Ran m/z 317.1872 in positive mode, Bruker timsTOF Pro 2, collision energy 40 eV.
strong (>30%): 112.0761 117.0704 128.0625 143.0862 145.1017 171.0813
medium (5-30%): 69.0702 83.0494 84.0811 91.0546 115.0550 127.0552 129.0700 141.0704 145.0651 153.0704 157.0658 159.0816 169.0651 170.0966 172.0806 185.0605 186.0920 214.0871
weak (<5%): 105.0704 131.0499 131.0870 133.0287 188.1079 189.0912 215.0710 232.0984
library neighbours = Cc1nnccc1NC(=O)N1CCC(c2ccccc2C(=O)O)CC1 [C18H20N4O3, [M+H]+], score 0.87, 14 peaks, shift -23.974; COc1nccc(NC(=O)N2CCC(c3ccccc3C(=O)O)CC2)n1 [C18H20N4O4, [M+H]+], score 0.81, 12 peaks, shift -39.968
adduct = [M+H]+
neutral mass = 316.1787
formula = C18H24N2O3
smiles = CC1CCN(C(=O)N2CCC(c3ccccc3C(=O)O)CC2)C1
